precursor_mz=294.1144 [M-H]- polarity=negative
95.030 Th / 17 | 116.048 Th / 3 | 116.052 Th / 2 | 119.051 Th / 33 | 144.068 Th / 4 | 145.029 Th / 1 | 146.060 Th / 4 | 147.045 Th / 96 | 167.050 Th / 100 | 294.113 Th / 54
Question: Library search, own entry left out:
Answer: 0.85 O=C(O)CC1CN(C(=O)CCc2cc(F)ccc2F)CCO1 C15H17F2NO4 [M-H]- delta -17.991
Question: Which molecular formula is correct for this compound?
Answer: C15H18FNO4
Question: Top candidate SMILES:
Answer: O=C(O)CC1CN(C(=O)CCc2ccccc2F)CCO1
Question: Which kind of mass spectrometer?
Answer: Bruker timsTOF Pro 2
Question: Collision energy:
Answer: 20/40/60 eV combined
Question: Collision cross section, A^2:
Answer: 177.9
